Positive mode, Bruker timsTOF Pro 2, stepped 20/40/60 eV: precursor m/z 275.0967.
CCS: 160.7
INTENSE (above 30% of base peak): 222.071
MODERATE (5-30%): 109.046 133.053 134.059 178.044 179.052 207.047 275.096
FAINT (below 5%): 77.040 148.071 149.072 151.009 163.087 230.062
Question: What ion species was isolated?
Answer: [M+H]+
Question: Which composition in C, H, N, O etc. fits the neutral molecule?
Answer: C13H14N4OS
Question: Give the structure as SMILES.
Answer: COc1ccc(-c2nnc(SCCC#N)n2C)cc1
